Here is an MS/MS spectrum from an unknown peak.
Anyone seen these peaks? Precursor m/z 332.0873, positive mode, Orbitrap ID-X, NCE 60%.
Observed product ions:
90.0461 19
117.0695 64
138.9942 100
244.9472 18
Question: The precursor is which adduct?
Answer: [M+H]+
Question: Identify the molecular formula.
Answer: C18H18ClNOS
Question: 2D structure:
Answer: O=C(c1ccccc1Cl)N1CCSC(c2ccccc2)CC1
